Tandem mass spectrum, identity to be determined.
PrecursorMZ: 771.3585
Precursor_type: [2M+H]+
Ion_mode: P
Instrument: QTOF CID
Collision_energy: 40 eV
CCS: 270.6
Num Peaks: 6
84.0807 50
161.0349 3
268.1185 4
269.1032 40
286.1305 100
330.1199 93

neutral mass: 385.1750
precursor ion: C38H47N10O8+
fragments: 330.1199 C15H16N5O4+; 286.1305 C14H16N5O2+; 269.1032 C14H13N4O2+; 84.0807 C5H10N+
formula: C19H23N5O4
rdbe: 11
groups: carbamate; benzene ring; imidazole
smiles: CC(C)(C)OC(=O)NC1(c2noc(-c3cccc4[nH]c(=O)[nH]c34)n2)CCCC1
